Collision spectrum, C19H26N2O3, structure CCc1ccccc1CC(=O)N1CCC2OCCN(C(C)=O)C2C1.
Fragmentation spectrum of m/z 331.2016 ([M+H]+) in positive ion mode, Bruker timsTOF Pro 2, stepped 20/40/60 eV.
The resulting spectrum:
Peak m/z,int,Annotation
331.202,519,C19H27N2O3+
289.192,171,C17H25N2O2+
185.129,999,C9H17N2O2+
143.118,126,C7H15N2O+
126.092,33,C7H12NO+
119.086,355,C9H11+
117.070,87,C9H9+
114.092,61,C6H12NO+
104.062,23,C8H8+
103.055,26,C8H7+
91.055,105,C7H7+
86.061,59,C4H8NO+
84.082,33,C5H10N+
82.066,77,C5H8N+
